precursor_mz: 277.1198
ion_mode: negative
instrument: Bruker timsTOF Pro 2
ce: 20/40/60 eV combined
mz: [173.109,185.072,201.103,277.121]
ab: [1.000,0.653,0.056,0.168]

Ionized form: [M-H]-
From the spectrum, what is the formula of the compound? C14H18N2O4
Assign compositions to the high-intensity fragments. 201.103 C12H13N2O-; 185.072 C11H9N2O-; 173.109 C11H13N2-
What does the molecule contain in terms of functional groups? carboxylic acid, amide, methoxy, pyridine, pyrrolidine
SMILES: O(C)CC1(C(=O)O)CCCN1C(=O)c1ncccc1C
